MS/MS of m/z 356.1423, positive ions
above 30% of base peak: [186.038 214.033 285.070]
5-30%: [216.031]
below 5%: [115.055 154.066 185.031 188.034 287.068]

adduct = [M+H]+
neutral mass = 355.1354
candidate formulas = C19H21N3O2S (-1.2 ppm), C15H24ClF2NO4 (-3.3 ppm), C16H19F6NO (-5.8 ppm); 71 CHNOPSFCl formulas within 10 ppm
formula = C19H21N3O2S
smiles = CN(CC(=O)N1CCCC1)C(=O)c1ccc(Sc2ccccn2)cc1
name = N-methyl-N-[2-oxo-2-(pyrrolidin-1-yl)ethyl]-4-(pyridin-2-ylsulfanyl)benzamide
instrument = Bruker timsTOF Pro 2
collision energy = stepped 20/40/60 eV
ccs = 178.1
